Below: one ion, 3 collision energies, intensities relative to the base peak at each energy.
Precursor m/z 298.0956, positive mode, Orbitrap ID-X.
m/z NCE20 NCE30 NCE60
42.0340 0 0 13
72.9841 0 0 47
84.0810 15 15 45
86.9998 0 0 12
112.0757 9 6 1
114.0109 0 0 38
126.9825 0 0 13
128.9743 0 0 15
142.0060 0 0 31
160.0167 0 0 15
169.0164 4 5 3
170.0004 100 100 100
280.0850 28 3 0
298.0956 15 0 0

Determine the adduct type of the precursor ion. [M+H]+
Formula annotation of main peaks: 280.0850 C13H15ClN3O2+, 170.0004 C7H5ClNO2+, 142.0060 C6H5ClNO+, 126.9825 C5H2ClNO+, 114.0109 C5H5ClN+, 84.0810 C5H10N+, 42.0340 C2H4N+
From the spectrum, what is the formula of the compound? C13H16ClN3O3
What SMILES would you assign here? c1c(C(=O)NC2CCCCNC2=O)cnc(OC)c1Cl
